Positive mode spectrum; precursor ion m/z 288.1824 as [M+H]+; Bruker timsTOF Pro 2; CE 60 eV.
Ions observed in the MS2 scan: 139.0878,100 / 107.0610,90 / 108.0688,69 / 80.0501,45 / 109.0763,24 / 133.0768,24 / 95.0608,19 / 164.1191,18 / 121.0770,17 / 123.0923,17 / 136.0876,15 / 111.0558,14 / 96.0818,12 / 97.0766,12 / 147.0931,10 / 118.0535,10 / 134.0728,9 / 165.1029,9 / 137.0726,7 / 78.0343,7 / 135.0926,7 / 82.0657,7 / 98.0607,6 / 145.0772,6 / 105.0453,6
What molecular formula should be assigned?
C15H21N5O
Can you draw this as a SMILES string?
n1nc(C2CCCN(Cc3ncc(C)cn3)C2C)oc1C
